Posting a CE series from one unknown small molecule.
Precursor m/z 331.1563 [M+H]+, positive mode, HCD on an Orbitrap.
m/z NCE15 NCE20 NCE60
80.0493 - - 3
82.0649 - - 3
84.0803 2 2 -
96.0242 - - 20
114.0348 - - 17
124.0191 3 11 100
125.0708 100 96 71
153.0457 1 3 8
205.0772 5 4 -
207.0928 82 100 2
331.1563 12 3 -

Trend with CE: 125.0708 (C6H9N2O+) dominant early, 124.0191 (C6H3FNO+) dominant late.
{"fragments": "207.0928 C11H12FN2O+; 125.0708 C6H9N2O+; 124.0191 C6H3FNO+; 96.0242 C5H3FN+", "formula": "C17H19FN4O2", "smiles": "CCc1cnc(OC2CCN(C(=O)c3cncc(F)c3)CC2)nc1"}
